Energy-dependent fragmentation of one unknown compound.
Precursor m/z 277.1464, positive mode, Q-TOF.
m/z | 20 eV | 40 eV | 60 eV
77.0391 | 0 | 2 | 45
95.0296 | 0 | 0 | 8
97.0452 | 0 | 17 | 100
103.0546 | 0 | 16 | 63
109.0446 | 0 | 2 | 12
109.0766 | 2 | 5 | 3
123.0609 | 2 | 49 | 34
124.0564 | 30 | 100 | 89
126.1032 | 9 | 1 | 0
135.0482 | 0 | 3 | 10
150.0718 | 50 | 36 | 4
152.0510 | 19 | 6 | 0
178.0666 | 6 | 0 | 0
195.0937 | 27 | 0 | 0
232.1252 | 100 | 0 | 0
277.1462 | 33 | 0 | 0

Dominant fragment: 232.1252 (C13H15FN3+) at low energy, 97.0452 (C6H6F+) at high energy.
Adduct: [M+H]+
Fragments: 232.1252 C13H15FN3+; 195.0937 C10H12FN2O+; 152.0510 C8H7FNO+; 150.0718 C9H9FN+; 135.0482 C8H6FN+; 124.0564 C7H7FN+; 123.0609 C8H8F+; 109.0446 C7H6F+
Formula: C14H17FN4O
Smiles: c1cc(C(NCCn2cc(C)cn2)C(N)=O)ccc1F
